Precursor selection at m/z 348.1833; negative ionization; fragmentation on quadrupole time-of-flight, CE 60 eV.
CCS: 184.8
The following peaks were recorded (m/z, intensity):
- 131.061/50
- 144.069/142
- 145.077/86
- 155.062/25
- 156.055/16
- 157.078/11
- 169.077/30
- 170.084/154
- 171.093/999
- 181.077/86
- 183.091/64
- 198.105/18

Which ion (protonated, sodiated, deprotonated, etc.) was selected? [M-H]-. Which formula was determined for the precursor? C20H22N5O-. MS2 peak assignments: 183.091 C12H11N2-; 181.077 C12H9N2-; 171.093 C11H11N2-; 170.084 C11H10N2-; 169.077 C11H9N2-; 145.077 C9H9N2-; 144.069 C9H8N2-; 131.061 C8H7N2-. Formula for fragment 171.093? C11H11N2-. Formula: C20H23N5O. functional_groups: amide; aniline nitrogen; benzene ring; pyridine; pyrrolidine; imidazole. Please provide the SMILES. Cc1ccc2[nH]c(C3CCCN3C(=O)c3cc(N(C)C)ccn3)nc2c1. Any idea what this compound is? N,N-dimethyl-2-[2-(5-methyl-1H-1,3-benzodiazol-2-yl)pyrrolidine-1-carbonyl]pyridin-4-amine.
